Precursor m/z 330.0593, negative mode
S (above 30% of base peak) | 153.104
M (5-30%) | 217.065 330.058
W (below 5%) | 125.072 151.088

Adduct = [M-H]-
Neutral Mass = 331.0660
Formula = C12H17N3O4S2
Precursor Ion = C12H16N3O4S2-
Name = N-cyclopropyl-1-[(4-methyl-2-oxo-2,3-dihydro-1,3-thiazol-5-yl)sulfonyl]pyrrolidine-2-carboxamide
Smiles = C1CCN(S(=O)(=O)c2sc(=O)[nH]c2C)C1C(=O)NC1CC1
Instrument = Bruker timsTOF Pro 2
Collision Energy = 20/40/60 eV combined
Ccs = 170.4
